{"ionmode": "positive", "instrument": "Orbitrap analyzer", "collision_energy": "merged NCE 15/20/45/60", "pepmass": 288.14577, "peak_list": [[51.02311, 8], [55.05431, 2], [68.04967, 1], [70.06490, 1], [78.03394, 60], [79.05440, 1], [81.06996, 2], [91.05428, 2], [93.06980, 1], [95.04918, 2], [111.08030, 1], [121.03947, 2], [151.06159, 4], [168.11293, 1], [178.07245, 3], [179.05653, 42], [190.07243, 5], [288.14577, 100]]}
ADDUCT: [M+H]+
NEUTRAL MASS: 287.1382
PRECURSOR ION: C14H18N5O2+
FRAGMENTS: 190.07243 C8H8N5O+; 178.07245 C7H8N5O+; 78.03394 C5H4N+; 51.02311 C4H3+
FORMULA: C14H17N5O2
RDBE: 9
GROUPS: amide, pyridine, pyrrolidine
SMILES: Cn1nnc2c(C(=O)N3CCC4(CCOC4)C3)ccnc21
